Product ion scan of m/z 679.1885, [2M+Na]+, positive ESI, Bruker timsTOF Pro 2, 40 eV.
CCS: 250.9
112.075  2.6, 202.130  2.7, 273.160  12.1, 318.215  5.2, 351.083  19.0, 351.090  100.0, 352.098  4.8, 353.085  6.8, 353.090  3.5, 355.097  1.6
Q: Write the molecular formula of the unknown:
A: C16H16N4O2S
Q: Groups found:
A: amide, methoxy, benzene ring, thiophene
Q: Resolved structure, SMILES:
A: COc1ccc(-c2nc(CNC(=O)c3ccc(C)s3)n[nH]2)cc1
